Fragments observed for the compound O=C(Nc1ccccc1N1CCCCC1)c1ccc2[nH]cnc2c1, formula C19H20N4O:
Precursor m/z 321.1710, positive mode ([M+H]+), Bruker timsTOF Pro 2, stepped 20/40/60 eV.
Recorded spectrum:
strong (>30%): 117.0456 [C7H5N2+] 145.0405 [C8H5N2O+] 321.1716 [C19H21N4O+]
medium (5-30%): 90.0345 [C6H4N+]
weak (<5%): 171.0922 [C11H11N2+] 175.1236 [C11H15N2+] 177.1391 [C11H17N2+]
Ion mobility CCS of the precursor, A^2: 178.3
